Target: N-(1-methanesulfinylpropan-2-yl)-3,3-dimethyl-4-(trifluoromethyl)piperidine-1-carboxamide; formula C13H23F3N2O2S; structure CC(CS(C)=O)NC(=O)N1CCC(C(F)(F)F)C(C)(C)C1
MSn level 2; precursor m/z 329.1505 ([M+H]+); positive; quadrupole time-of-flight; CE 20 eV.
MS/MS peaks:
148.0434 = 14, 152.0689 = 5, 182.1160 = 48, 208.0953 = 22, 265.1528 = 100, 311.1410 = 14, 329.1515 = 28
Collision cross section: 170.4
